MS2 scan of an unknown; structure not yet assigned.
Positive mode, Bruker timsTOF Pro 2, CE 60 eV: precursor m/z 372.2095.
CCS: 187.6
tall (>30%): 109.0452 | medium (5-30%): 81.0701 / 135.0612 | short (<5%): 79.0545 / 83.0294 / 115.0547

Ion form [M+H]+; neutral M computed as 372.2095 - 1.0073 = 371.2022.
49 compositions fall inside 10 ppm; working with C21H26FN3O2 (+3.6 ppm; RDBE 10).
Proposed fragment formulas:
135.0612 C9H8F+, loss of C12H19N3O2
109.0452 C7H6F+, loss of C14H21N3O2; fluorobenzyl
81.0701 C6H9+, loss of C15H18FN3O2
Portions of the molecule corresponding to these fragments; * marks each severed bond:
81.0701 *C1(*)CCCCC1
Hit: 1-[1-(3-fluorophenyl)cyclohexanecarbonyl]-4-(3-methyl-1,2,4-oxadiazol-5-yl)piperidine, C21H26FN3O2, n1c(C)noc1C1CCN(C(=O)C2(c3cccc(F)c3)CCCCC2)CC1
